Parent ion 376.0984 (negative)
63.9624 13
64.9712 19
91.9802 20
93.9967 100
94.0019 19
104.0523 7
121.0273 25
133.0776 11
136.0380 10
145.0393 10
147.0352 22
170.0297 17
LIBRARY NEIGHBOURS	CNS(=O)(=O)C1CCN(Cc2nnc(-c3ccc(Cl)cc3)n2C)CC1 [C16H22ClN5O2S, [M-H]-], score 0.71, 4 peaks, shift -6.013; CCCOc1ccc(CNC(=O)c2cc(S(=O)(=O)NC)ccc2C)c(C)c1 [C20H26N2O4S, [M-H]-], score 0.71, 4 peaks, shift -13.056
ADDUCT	[M-H]-
FORMULA	C17H19N3O5S
FRAGMENTS	170.0297 C7H8NO2S-; 145.0393 C8H5N2O-; 133.0776 C8H9N2-; 93.9967 CH4NO2S-; 91.9802 CH2NO2S-; 64.9712 HO2S-; 63.9624 O2S-
NAME	3-[(1,3-dioxaindan-5-yl)methyl]-1-{[3-(methylsulfamoyl)phenyl]methyl}urea
SMILES	CNS(=O)(=O)c1cccc(CNC(=O)NCc2ccc3c(c2)OCO3)c1
INSTRUMENT	Bruker timsTOF Pro 2
COLLISION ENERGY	60 eV
CCS	181.8
